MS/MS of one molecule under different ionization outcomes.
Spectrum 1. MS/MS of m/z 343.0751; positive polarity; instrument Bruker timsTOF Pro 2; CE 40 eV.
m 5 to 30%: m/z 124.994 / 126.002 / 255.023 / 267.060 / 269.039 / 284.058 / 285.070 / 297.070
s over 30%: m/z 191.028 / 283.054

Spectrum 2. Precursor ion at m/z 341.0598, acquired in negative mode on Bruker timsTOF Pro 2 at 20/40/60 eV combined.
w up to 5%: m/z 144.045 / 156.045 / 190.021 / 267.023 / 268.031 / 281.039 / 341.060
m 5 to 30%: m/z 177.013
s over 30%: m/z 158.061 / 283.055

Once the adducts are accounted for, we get 342.0678 from 343.0751 as [M+H]+; 342.0671 from 341.0598 as [M-H]-.
Which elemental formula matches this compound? C17H14N2O4S
For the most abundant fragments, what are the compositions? from the [M-H]- precursor, 283.055 C15H11N2O2S-, 190.021 C9H6N2OS-, 177.013 C8H5N2OS-
Structure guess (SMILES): CC(=Cc1ccc(OCC(=O)O)cc1)c1nc2sccc2c(=O)[nH]1
